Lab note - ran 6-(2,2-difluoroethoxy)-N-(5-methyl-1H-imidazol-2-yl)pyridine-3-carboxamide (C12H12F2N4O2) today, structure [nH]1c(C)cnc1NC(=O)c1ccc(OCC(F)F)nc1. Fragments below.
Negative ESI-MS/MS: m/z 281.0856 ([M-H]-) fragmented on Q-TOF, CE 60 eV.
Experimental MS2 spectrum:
{93.0216;9 / 94.0296;10 = C5H4NO- / 94.0407;3 = C4H4N3- / 95.0486;2 / 122.0366;100}
CCS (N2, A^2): 165.6
